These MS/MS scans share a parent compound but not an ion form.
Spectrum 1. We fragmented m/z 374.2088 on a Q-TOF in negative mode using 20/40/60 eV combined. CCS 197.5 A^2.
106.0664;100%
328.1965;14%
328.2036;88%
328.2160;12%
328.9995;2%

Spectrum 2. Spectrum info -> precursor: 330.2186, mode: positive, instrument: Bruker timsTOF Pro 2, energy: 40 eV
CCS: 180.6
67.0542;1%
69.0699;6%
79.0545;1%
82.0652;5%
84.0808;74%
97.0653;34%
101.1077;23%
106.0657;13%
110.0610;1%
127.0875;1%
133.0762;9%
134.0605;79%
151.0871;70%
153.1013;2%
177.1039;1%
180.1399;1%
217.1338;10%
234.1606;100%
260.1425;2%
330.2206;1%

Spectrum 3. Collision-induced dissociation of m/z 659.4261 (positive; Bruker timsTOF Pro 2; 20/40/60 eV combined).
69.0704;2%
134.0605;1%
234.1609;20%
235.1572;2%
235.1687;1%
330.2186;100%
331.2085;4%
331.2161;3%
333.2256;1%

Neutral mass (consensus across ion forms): 329.2106 from 374.2088 as [M+HCOO]-; 329.2113 from 330.2186 as [M+H]+; 329.2094 from 659.4261 as [2M+H]+
- So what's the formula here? C19H27N3O2
- Assigned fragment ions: from the [M+HCOO]- precursor, 328.2036 C19H26N3O2-, 106.0664 C7H8N-
- Enter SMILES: CCC1CC1C(=O)N1CCC(NC(=O)Cc2cncc(C)c2)CC1
